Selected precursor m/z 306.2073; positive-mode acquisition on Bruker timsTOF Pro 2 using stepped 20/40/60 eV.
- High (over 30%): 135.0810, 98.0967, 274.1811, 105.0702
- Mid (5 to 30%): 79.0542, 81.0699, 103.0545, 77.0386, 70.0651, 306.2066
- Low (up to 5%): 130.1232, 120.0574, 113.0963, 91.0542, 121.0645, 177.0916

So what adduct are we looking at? [M+H]+
Enter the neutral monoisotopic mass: 305.1991
Assigned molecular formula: C18H27NO3
What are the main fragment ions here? 274.1811 C17H24NO2+; 135.0810 C9H11O+; 105.0702 C8H9+; 103.0545 C8H7+; 98.0967 C6H12N+; 81.0699 C6H9+; 79.0542 C6H7+; 77.0386 C6H5+
What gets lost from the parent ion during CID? CH4O (methanol) to 274.1811
What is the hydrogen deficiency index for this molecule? 6
Annotated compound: N-[1-(1-methoxycyclobutyl)ethyl]-3-(2-methoxyphenyl)butanamide
Structure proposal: COc1ccccc1C(C)CC(=O)NC(C)C1(OC)CCC1
